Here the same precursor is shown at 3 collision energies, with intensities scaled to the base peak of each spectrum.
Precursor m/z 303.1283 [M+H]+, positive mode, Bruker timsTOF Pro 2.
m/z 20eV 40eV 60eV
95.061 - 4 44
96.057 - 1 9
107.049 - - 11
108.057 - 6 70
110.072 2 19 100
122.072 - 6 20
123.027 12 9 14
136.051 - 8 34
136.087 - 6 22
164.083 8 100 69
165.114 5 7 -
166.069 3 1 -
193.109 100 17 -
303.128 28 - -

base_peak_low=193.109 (C9H13N4O+); base_peak_high=110.072 (C5H8N3+)
{"formula": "C15H18N4OS", "smiles": "Cn1cc(N2CCC(N3CCc4sccc4C3)C2=O)cn1"}
